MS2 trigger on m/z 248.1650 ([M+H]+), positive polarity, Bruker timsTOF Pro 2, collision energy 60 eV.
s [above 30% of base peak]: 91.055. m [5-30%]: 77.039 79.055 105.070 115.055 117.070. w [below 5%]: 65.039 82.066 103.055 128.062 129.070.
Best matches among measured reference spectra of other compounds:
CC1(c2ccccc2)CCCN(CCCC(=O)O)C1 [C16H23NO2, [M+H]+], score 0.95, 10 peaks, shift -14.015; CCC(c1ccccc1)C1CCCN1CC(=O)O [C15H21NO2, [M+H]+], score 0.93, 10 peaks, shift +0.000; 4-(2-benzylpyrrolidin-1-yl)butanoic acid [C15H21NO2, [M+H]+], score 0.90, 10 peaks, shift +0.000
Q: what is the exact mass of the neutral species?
247.1572
Candidate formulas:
C15H21NO2 (+2.0 ppm), C12H22FNO3 (-2.6 ppm), C10H22ClN5 (+5.5 ppm), C8H18FN7O (+8.2 ppm); 5 CHNOPSFCl formulas within 10 ppm
Molecular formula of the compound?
C15H21NO2
Functional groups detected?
carboxylic acid, tertiary amine, benzene ring, piperidine
Which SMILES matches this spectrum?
CC(C(=O)O)N1CCCC(C)(c2ccccc2)C1
